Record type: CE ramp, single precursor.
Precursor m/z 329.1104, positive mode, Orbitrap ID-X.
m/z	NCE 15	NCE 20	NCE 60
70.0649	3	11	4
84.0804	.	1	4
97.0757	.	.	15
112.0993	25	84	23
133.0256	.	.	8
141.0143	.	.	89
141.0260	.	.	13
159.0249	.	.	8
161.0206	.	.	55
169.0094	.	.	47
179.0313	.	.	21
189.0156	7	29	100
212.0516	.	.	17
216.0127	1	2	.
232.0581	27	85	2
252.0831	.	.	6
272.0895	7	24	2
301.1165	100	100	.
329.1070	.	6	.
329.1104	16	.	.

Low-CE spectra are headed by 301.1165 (C14H16F3N2O2+); high-CE spectra are headed by 189.0156 (C8H4F3O2+).
1. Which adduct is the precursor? [M+H]+
2. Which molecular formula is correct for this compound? C15H15F3N2O3
3. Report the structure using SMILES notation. O=C(c1cc(O)ccc1C(F)(F)F)N1CCN(C2CC2)C(=O)C1
